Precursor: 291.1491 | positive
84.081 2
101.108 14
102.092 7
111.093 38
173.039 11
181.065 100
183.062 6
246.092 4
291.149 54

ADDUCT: [M+H]+
CANDIDATE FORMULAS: C11H20ClFN6 (-1.3 ppm), C11H22N4O3S (+1.9 ppm), C8H21ClF2N6O (-5.2 ppm), C13H20F2N2O3 (-8.2 ppm); 21 CHNOPSFCl formulas within 10 ppm
FORMULA: C11H22N4O3S
RDBE: 3
SMILES: Cc1nn(C)c(C)c1S(=O)(=O)NC(CO)CN(C)C
INSTRUMENT: Bruker timsTOF Pro 2
COLLISION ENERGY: 20 eV
CCS: 164.8
